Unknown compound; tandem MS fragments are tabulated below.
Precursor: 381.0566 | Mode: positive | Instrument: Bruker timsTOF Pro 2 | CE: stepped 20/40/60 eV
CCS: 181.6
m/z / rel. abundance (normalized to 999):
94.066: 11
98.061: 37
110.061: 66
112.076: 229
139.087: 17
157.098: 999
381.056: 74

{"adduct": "[M+H]+", "formula": "C15H17BrN4O3", "name": "1-{[5-(2-bromophenyl)-1,3,4-oxadiazol-2-yl]methyl}-4-hydroxypiperidine-4-carboxamide", "smiles": "NC(=O)C1(O)CCN(Cc2nnc(-c3ccccc3Br)o2)CC1"}
